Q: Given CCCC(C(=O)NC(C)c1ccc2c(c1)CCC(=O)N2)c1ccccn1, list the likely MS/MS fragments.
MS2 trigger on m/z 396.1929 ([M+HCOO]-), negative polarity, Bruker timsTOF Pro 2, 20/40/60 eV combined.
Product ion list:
S [above 30% of base peak]: 172.0768	350.1874 | M [5-30%]: 170.0616 | W [below 5%]: 134.0955	154.0648
Ion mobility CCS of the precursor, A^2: 201.2
